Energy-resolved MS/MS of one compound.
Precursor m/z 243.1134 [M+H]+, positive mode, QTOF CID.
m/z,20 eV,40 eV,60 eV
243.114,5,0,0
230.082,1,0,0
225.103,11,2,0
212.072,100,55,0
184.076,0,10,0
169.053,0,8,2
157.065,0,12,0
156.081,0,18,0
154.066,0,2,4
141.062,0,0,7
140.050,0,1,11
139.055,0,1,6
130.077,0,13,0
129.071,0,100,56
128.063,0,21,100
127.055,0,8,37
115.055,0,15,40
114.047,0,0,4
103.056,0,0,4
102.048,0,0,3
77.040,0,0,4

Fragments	225.103 C14H13N2O+, 212.072 C13H10NO2+, 184.076 C12H10NO+, 156.081 C11H10N+, 140.050 C10H6N+
Formula	C14H14N2O2
Smiles	CNC(=O)c1cc(-c2ccccc2)c(C)[nH]c1=O
